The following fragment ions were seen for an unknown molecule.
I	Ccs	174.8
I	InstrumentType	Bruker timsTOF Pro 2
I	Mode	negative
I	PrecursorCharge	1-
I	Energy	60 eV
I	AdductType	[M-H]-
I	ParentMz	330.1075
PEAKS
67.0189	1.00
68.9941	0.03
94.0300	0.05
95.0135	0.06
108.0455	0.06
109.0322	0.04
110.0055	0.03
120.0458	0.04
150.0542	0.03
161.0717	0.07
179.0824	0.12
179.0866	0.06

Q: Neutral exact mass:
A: 331.1144
Q: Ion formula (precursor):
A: C14H15F3N3O3-
Q: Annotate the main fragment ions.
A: 179.0824 C9H11N2O2-; 161.0717 C9H9N2O-; 108.0455 C6H6NO-; 95.0135 C5H3O2-; 67.0189 C4H3O-
Q: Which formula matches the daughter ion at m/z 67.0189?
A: C4H3O-
Q: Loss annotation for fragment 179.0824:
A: C5H4F3NO
Q: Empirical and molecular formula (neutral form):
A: C14H16F3N3O3
Q: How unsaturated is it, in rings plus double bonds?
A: 7
Q: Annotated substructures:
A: amide; urea; piperazine; furan; trifluoromethyl
Q: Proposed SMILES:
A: O=C(NC1(C(F)(F)F)CC1)N1CCN(C(=O)c2ccco2)CC1
